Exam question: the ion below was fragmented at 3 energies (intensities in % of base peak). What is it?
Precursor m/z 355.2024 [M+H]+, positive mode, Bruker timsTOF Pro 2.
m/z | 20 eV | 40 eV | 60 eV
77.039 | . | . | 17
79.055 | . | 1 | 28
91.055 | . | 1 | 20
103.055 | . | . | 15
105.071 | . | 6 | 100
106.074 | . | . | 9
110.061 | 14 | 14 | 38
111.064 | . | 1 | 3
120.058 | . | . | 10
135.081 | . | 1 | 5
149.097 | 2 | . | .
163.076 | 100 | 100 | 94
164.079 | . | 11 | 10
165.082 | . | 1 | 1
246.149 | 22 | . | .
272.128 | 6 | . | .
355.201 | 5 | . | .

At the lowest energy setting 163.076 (C10H11O2+) is the base peak; at the highest, 105.071 (C8H9+) is.
FRAGMENTS	246.149 C15H20NO2+; 163.076 C10H11O2+; 120.058 C8H8O+; 110.061 C6H8NO+; 105.071 C8H9+; 103.055 C8H7+; 91.055 C7H7+; 77.039 C6H5+
FORMULA	C21H26N2O3
SMILES	COc1c(C)cc(C(=O)N2CCC(Oc3ccncc3C)CC2)cc1C
